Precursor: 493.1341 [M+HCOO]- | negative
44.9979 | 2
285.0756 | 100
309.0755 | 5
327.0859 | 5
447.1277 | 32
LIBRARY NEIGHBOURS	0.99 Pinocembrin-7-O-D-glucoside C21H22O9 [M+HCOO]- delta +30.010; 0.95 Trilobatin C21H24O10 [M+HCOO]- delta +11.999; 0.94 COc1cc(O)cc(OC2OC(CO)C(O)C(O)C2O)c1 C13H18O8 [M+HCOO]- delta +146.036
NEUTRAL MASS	448.1369
FORMULA	C22H24O10
CLASS	Phenylpropanoids and polyketides > Flavonoids > Flavonoid glycosides
SMILES	COc1ccc(C2CC(=O)c3c(O)cc(OC4OC(CO)C(O)C(O)C4O)cc3O2)cc1
NAME	Isosakuranin
INSTRUMENT	Orbitrap ID-X
COLLISION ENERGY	NCE 20
